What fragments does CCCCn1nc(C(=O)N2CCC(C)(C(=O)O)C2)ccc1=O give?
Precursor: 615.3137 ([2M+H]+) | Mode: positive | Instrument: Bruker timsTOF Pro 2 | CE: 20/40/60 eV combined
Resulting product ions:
strong (>30%): 179.0830 [C9H11N2O2+] 308.1623 [C15H22N3O4+]
medium (5-30%): 262.1533 [C14H20N3O2+]
weak (<5%): 84.0794 [C5H10N+] 206.0935 [C10H12N3O2+] 206.0978 207.0935
Collision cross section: 240.7
